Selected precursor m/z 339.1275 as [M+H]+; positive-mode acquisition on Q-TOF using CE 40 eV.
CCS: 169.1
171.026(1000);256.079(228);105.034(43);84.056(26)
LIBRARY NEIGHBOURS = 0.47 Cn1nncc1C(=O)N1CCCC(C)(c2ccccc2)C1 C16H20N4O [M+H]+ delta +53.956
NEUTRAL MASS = 338.1190
FORMULA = C15H16F2N4O3
FRAGMENTS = 256.079 C12H12F2NO3+; 171.026 C8H5F2O2+
SMILES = Cn1ncnc1C1COCCN1Cc1cccc2c1OC(F)(F)O2
